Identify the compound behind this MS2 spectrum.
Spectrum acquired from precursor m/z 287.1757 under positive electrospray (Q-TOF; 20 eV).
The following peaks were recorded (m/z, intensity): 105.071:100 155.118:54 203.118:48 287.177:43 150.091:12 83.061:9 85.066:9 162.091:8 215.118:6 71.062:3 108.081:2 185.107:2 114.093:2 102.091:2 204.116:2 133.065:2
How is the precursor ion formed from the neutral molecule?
[M+H]+
What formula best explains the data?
C17H22N2O2
What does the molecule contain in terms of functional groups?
amide; nitrile; benzene ring
Resolved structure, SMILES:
Cc1cccc(CC(=O)N(CCC#N)C2CCOCC2)c1
